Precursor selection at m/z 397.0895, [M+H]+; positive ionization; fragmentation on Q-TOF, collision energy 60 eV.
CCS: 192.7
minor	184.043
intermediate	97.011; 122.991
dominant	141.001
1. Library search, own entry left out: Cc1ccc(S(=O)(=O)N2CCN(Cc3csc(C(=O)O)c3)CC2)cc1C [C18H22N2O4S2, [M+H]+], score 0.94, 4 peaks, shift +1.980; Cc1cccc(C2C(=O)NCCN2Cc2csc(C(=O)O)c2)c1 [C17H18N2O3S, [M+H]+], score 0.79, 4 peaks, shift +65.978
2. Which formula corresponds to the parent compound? C17H20N2O5S2
3. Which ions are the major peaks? 184.043 C8H10NO2S+, 141.001 C6H5O2S+, 122.991 C6H3OS+, 97.011 C5H5S+
4. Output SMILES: COc1ccc(S(=O)(=O)N2CCN(Cc3csc(C(=O)O)c3)CC2)cc1
5. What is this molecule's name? 4-{[4-(4-methoxybenzenesulfonyl)piperazin-1-yl]methyl}thiophene-2-carboxylic acid
